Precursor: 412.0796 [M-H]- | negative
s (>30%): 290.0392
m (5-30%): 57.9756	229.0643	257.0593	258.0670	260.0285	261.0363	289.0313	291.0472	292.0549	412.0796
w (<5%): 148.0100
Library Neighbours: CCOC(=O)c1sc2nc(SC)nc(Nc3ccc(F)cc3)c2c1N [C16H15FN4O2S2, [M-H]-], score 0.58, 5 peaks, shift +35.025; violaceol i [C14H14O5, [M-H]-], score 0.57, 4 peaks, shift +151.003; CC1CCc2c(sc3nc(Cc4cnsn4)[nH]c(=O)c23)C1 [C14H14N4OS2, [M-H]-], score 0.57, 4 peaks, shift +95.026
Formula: C20H19N3O3S2
Fragments: 292.0549 C16H10N3OS-, 290.0392 C16H8N3OS-, 148.0100 C7H4N2S-
Smiles: CC(C)(C)S(=O)(=O)c1cc2c(Nc3ccc4scnc4c3)ccnc2cc1O
Name: 4-(benzo[d]thiazol-5-ylamino)-6-(tert-butylsulfonyl)quinolin-7-ol
Instrument: Orbitrap ID-X, MSn scans merged into one pseudo-MS2
Collision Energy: merged NCE 20/40/45/60
